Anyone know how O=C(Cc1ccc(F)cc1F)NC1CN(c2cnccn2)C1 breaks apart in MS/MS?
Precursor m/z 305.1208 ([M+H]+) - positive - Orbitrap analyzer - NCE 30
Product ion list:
m/z 107.0601, intensità 2 "C6H7N2+"
m/z 108.0553, intensità 11 "C5H6N3+"
m/z 109.0394, intensità 3 "C5H5N2O+"
m/z 127.0351, intensità 3 "C7H5F2+"
m/z 134.0710, intensità 100 "C7H8N3+"
m/z 151.0975, intensità 9 "C7H11N4+"
m/z 152.0815, intensità 3
m/z 305.1209, intensità 25 "C15H15F2N4O+"
